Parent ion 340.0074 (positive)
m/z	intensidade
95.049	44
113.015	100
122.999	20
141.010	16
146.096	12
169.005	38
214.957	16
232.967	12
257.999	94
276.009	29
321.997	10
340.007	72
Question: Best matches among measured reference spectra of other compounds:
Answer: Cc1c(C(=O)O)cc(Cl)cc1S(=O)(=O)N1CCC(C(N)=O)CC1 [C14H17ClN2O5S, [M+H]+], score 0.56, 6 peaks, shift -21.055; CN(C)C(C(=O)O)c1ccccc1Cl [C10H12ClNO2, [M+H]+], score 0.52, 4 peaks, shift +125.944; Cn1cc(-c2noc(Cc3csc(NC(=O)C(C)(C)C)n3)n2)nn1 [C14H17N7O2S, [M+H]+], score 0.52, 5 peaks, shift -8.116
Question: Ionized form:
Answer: [M+H]+
Question: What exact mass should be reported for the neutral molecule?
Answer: 339.0002
Question: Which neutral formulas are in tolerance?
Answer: C11H14ClNO5S2 (-0.2 ppm), C9H7F6NO4S (+0.4 ppm), C11H6ClN5O6 (-1.6 ppm), C10H10ClNO10 (+2.4 ppm), C12HF4N5O3 (-4.2 ppm); 51 CHNOPSFCl formulas within 5 ppm
Question: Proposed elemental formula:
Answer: C11H14ClNO5S2
Question: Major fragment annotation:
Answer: 276.009 C10H11ClNO4S+; 257.999 C10H9ClNO3S+; 232.967 C8H6ClO4S+; 214.957 C8H4ClO3S+; 169.005 C8H6ClO2+; 141.010 C7H6ClO+; 122.999 C7H4Cl+; 113.015 C6H6Cl+
Question: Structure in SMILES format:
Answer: Cc1c(C(=O)O)cc(Cl)cc1S(=O)(=O)NCC[S+](C)[O-]
Question: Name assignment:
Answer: 5-chloro-3-[(2-methanesulfinylethyl)sulfamoyl]-2-methylbenzoic acid
Question: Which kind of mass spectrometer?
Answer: Orbitrap ID-X
Question: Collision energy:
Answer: stepped or merged NCE 20/30/60
